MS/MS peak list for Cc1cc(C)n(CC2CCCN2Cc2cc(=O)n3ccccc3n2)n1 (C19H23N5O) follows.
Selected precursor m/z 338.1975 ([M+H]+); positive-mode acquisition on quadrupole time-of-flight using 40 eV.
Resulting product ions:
LARGE [over 30%]: 120.082 [C8H10N+],131.062 [C8H7N2+],159.057 [C9H7N2O+],213.127,214.135 [C13H16N3+],242.130 [C14H16N3O+]. MEDIUM [5 to 30%]: 148.077,185.105,186.105 [C11H12N3+],188.084 [C10H10N3O+],199.111,224.119 [C14H14N3+].
CCS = 179.4
